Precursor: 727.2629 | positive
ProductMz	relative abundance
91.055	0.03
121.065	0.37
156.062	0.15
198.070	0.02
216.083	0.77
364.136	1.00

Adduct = [2M+H]+
Neutral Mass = 363.1282
Formula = C19H19F2NO4
Precursor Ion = C38H39F4N2O8+
Groups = carboxylic acid; amide; methoxy; benzene ring; aryl fluoride
Smiles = COc1ccccc1CC(=O)N(CCC(=O)O)Cc1cccc(F)c1F
Instrument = Bruker timsTOF Pro 2
Collision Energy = stepped 20/40/60 eV
